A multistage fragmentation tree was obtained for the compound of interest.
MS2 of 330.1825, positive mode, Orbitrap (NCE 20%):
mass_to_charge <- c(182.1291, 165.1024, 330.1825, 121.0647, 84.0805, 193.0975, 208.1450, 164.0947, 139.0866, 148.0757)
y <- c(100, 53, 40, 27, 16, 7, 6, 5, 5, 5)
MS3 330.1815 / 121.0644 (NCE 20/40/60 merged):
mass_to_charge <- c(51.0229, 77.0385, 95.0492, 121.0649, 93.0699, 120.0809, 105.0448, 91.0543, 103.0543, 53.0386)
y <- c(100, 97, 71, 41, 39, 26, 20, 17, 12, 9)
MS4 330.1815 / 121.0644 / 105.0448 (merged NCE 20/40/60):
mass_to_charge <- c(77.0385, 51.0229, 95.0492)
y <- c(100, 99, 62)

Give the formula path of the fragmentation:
C18H24N3O3+, minus C10H15N3O2 gives C8H9O+
Q: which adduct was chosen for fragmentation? [M+H]+. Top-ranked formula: C18H23N3O3. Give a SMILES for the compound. Cc1c(C2CCN(C(=O)C(C)Oc3ccccc3)CC2)noc1N. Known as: 1-[4-(5-AMINO-4-METHYL-1,2-OXAZOL-3-YL)PIPERIDIN-1-YL]-2-PHENOXYPROPAN-1-ONE.
